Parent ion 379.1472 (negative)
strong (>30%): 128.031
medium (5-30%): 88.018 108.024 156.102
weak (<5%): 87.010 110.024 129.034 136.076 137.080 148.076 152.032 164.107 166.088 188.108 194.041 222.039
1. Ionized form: [M-H]-
2. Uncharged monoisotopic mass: 380.1548
3. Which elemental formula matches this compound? C19H22F2N2O4
4. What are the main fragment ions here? 156.102 C8H14NO2-; 128.031 C6H4F2N-; 108.024 C6H3FN-
5. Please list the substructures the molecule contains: carboxylic acid; amide; lactam; benzene ring; piperidine; aryl fluoride
6. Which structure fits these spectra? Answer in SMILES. O=C(O)CCC1CCCN(C(=O)C2CC(=O)N(c3cc(F)cc(F)c3)C2)C1
7. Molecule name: 3-{1-[1-(3,5-difluorophenyl)-5-oxopyrrolidine-3-carbonyl]piperidin-3-yl}propanoic acid
8. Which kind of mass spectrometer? Bruker timsTOF Pro 2
9. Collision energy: 60 eV
10. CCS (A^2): 197.3
